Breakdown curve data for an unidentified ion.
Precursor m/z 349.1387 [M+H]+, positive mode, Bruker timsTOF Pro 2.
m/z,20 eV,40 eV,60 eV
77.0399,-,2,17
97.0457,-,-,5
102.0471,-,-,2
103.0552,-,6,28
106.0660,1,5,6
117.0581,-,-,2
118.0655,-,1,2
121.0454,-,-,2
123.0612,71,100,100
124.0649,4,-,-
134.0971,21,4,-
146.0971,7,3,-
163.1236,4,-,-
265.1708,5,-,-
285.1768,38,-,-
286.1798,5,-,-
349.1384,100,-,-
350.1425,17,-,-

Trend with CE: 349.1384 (C18H22FN2O2S+) dominant early, 123.0612 (C8H8F+) dominant late.
Fragments: 123.0612 C8H8F+
Formula: C18H21FN2O2S
Smiles: Cc1ccc(CS(=O)(=O)NCC2(c3ccccn3)CCC2)c(F)c1
Name: 1-(2-fluoro-4-methylphenyl)-N-{[1-(pyridin-2-yl)cyclobutyl]methyl}methanesulfonamide
